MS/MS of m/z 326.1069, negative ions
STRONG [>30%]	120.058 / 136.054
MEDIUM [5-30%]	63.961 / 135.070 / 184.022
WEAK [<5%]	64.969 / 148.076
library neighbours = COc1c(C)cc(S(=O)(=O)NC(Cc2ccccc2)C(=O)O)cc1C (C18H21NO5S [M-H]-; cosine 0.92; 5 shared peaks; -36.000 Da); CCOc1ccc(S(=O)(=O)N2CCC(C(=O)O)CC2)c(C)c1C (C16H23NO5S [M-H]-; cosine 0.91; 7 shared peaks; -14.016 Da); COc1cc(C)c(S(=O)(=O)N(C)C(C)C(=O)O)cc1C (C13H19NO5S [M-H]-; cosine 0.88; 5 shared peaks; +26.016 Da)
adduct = [M-H]-
candidate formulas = C15H21NO5S (+0.4 ppm), C17H18N3O2P (+1.6 ppm), C9H19F5N3O2P (+2.1 ppm), C13H18ClF4N3 (+5.0 ppm); 49 CHNOPSFCl formulas within 10 ppm
formula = C15H21NO5S
precursor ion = C15H20NO5S-
smiles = COc1cc(C)c(S(=O)(=O)N2CCC(C(=O)O)CC2)cc1C
name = 1-(4-methoxy-2,5-dimethylbenzenesulfonyl)piperidine-4-carboxylic acid
instrument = Bruker timsTOF Pro 2
collision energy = 60 eV
ccs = 182.3
